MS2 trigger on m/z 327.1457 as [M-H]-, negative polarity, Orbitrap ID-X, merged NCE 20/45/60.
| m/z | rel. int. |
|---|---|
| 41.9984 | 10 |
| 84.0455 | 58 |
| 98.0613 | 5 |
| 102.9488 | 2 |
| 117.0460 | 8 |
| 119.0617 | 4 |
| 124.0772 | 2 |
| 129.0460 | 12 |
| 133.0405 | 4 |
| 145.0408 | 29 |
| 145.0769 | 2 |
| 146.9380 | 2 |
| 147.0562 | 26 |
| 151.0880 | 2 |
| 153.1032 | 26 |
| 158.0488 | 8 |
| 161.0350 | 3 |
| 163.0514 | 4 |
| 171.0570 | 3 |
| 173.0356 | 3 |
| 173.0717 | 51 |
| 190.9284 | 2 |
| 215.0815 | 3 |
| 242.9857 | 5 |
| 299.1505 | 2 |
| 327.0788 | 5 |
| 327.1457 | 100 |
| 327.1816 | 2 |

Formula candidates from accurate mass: C15H22F2N4S (-1.1 ppm), C17H20N4O3 (-1.7 ppm), C9H22ClFN8O2 (-2.6 ppm); 24 CHNOPSFCl formulas within 5 ppm
Molecular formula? C17H20N4O3
State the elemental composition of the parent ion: C17H19N4O3-
Which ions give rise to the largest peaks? 173.0717 C10H9N2O-, 145.0408 C8H5N2O-, 84.0455 C4H6NO-
Which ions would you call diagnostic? 41.9984 = cyanate
Functional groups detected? amide, lactam, pyridine, piperazine
Q: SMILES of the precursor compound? N1(C(=O)C2CC(=O)Nc3ncccc32)CCN(C(=O)C2CC2)CC1
